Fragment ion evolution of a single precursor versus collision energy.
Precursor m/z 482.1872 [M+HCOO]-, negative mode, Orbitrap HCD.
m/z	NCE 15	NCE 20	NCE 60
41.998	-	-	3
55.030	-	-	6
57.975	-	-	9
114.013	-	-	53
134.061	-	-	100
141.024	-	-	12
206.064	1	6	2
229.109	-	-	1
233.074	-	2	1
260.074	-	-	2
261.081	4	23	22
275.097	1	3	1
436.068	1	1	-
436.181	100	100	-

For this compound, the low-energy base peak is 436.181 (C23H26N5O2S-) and the high-energy base peak is 134.061 (C8H8NO-).
1. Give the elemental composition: C23H27N5O2S
2. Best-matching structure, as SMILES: CCc1cccc(C)c1NC(=O)CSc1nnc(CNC(=O)c2cccc(C)c2)n1C
